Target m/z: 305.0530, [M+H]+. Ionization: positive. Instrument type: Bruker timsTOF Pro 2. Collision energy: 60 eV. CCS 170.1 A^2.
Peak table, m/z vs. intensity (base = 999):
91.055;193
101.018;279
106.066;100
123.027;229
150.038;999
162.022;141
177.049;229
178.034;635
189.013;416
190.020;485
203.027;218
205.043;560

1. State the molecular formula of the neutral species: C13H12N4OS2
2. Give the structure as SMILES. Cc1cc(C)c2nc(NC(=O)c3snnc3C)sc2c1
